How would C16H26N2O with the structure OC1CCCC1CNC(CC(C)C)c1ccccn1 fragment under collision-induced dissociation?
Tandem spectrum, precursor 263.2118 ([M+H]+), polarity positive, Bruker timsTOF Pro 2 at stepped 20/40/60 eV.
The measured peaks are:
mz	INTENSITY %	Annotation
263.2127	100	C16H27N2O+
148.1125	95	C10H14N+
133.0883	11	C9H11N+
132.0812	15	C9H10N+
118.0652	11	C8H8N+
106.0655	38	C7H8N+
93.0575	59	C6H7N+
92.0497	13	C6H6N+
Ion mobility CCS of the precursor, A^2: 165.9
